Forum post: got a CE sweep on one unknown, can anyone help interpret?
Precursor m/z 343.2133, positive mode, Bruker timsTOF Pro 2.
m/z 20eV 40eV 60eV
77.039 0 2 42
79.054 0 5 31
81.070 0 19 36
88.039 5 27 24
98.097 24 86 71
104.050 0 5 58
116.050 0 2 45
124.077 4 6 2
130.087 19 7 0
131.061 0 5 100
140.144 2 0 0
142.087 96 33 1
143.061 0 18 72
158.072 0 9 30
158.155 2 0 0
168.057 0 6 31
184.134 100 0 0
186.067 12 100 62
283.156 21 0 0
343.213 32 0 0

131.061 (C8H7N2+) becomes the base peak at high energy, while 184.134 (C10H18NO2+) holds that role at low energy.
ADDUCT: [M+H]+
FRAGMENTS: 283.156 C16H19N4O+, 186.067 C10H8N3O+, 184.134 C10H18NO2+, 168.057 C10H6N3+, 158.072 C9H8N3+, 143.061 C9H7N2+, 142.087 C7H12NO2+, 131.061 C8H7N2+
FORMULA: C19H26N4O2
SMILES: CCCOC1CCCN(C(=O)Nc2cnn(-c3ccccc3)c2)CC1
